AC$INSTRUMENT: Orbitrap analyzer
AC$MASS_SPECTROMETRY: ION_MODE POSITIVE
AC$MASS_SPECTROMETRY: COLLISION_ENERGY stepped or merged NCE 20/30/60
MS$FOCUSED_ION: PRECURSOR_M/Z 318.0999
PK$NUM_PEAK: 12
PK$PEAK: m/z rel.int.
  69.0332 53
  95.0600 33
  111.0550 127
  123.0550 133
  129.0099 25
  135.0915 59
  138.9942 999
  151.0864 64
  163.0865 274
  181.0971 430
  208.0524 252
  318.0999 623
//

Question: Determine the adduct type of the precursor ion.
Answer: [M+H]+
Question: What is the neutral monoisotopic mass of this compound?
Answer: 317.0931
Question: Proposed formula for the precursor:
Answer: C16H17ClN3O2+
Question: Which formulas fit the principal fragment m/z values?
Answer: 208.0524 C11H11ClNO+; 163.0865 C9H11N2O+; 138.9942 C7H4ClO+
Question: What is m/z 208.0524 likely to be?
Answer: C11H11ClNO+
Question: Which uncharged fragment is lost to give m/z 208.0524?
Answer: C5H6N2O
Question: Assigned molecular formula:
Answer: C16H16ClN3O2
Question: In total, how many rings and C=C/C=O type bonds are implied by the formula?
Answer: 10
Question: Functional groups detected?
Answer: amide, benzene ring, aryl chloride
Question: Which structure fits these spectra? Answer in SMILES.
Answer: Cc1ccc(=O)n(CC2CN(C(=O)c3ccccc3Cl)C2)n1
